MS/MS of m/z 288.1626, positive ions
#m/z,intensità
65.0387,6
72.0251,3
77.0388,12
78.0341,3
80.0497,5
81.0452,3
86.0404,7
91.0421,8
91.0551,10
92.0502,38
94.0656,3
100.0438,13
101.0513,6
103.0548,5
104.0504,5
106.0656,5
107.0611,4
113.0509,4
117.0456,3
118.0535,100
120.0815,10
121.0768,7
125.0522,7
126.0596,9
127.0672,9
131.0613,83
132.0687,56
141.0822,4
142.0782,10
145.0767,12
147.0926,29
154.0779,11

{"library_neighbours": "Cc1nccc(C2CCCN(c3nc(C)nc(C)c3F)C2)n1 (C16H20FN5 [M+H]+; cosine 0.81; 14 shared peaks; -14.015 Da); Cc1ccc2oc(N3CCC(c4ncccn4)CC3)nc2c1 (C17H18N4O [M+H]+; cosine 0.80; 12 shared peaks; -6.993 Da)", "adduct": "[M+H]+", "formula": "C15H18FN5", "smiles": "Cc1nc(C)c(F)c(N2CCC(c3ccncn3)CC2)n1", "instrument": "Bruker timsTOF Pro 2", "collision_energy": "60 eV", "ccs": "168.6"}
